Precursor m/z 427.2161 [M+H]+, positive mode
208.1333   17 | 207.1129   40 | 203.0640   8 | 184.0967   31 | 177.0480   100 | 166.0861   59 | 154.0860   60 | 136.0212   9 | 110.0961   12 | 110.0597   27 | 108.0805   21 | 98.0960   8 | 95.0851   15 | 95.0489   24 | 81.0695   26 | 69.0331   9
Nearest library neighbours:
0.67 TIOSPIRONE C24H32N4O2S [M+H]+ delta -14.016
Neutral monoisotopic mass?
426.2089
So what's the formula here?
C23H30N4O2S
Label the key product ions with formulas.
177.0480 C9H9N2S+, 166.0861 C9H12NO2+, 154.0860 C8H12NO2+
So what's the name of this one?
Perospirone
Deduced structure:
O=C1C2CCCCC2C(=O)N1CCCCN1CCN(c2nsc3ccccc23)CC1
MS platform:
Orbitrap ID-X
CE:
60% (normalized)
